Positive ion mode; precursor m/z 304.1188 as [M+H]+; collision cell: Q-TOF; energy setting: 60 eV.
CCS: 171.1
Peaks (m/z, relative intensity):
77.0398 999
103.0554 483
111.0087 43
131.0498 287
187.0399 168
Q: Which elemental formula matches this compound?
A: C16H17NO5
Q: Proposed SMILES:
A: O=C(c1ccc(Oc2ccccc2)o1)N1CC(O)CC1CO
Q: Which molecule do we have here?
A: (3S,5S)-5-(hydroxymethyl)-1-(5-phenoxyfuran-2-carbonyl)pyrrolidin-3-ol
